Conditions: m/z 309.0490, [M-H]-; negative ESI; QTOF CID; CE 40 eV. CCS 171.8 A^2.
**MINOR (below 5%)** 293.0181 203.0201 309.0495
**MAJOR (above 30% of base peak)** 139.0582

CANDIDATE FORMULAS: C12H14N4O2S2 (+1.5 ppm), C9H12F6N2OS (-3.8 ppm), C7H6F4N8O2 (+4.2 ppm); 79 CHNOPSFCl formulas within 10 ppm
FORMULA: C12H14N4O2S2
FRAGMENTS: 293.0181 C11H9N4O2S2-; 139.0582 C8H11S-
SMILES: CC(C)(C)c1ccc(S(=O)(=O)Nc2cn[nH]c2C#N)s1
